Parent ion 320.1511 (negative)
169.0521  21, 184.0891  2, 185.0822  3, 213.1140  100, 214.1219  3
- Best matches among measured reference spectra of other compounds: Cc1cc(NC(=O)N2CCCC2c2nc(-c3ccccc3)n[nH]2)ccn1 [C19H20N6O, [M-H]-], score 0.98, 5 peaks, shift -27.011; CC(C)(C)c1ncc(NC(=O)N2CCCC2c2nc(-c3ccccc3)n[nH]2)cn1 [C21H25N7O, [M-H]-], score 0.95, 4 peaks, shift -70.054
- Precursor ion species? [M-H]-
- Determine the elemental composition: C18H19N5O
- Annotate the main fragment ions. 213.1140 C12H13N4-; 185.0822 C10H9N4-; 169.0521 C9H5N4-
- Predicted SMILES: Cc1[nH]ccc1C(=O)N1CCCC1c1nc(-c2ccccc2)n[nH]1
- Instrument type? Bruker timsTOF Pro 2
- Energy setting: 20/40/60 eV combined
- CCS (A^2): 200.7
